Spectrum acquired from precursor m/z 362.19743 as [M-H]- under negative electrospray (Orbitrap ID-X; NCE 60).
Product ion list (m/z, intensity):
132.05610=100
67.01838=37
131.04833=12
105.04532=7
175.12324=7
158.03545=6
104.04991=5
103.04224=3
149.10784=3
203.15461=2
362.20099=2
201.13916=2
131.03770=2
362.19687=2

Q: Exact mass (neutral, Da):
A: 363.2059
Q: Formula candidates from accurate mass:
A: C16H25F4N5 (+0.3 ppm), C15H30ClN5O3 (+2.7 ppm), C13H26F5N5O (-2.9 ppm), C21H25N5O (-3.3 ppm), C15H30ClF4N3 (-4.8 ppm); 16 CHNOPSFCl formulas within 5 ppm
Q: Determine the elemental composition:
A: C21H25N5O
Q: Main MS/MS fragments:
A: 175.12324 C11H15N2-; 158.03545 C8H4N3O-; 132.05610 C7H6N3-; 131.04833 C7H5N3-; 105.04532 C6H5N2-; 104.04991 C7H6N-; 67.01838 C4H3O-
Q: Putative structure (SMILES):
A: C1CCC(c2ncc3n2CCC(C(=O)Nc2ccc4[nH]ncc4c2)C3)CC1
